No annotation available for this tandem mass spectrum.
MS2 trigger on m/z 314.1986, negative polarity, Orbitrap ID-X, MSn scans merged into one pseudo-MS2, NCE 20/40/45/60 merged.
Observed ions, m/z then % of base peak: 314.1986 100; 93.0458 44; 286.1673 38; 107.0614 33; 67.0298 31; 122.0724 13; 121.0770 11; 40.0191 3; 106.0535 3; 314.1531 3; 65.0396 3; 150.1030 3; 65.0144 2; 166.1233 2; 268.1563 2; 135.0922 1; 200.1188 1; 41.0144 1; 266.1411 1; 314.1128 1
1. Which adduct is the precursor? [M-H]-
2. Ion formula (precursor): C17H24N5O-
3. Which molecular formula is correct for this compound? C17H25N5O
4. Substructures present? alcohol; secondary amine; pyrazole
5. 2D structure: OC1CC(Cn2cccn2)CC1NCc1cc(C2CCC2)[nH]n1
